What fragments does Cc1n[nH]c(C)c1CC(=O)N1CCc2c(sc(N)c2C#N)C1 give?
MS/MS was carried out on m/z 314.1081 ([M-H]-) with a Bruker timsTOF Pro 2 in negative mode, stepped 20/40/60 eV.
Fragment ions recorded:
m/z 115.0307(2), 122.0074(2) = C6H4NS-, 123.0147(3) = C6H5NS-, 149.0179(43) = C7H5N2S-, 150.0259(24) = C7H6N2S-, 161.0177(8) = C8H5N2S-, 260.0865(2) = C13H14N3OS-, 287.0972(100) = C14H15N4OS-, 314.1083(9) = C15H16N5OS-
